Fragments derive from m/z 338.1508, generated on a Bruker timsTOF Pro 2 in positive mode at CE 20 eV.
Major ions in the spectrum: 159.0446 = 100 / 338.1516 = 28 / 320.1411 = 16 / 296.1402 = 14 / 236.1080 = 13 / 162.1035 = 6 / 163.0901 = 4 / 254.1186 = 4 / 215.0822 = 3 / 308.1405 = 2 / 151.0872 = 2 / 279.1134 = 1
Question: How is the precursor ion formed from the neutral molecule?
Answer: [M+H]+
Question: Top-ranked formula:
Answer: C19H19N3O3
Question: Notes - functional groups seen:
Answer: amide; alcohol; benzene ring; pyrrolidine; alkyne
Question: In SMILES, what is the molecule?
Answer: Cc1nnc(C23CCC2CCN3C(=O)c2cccc(C#CCO)c2)o1
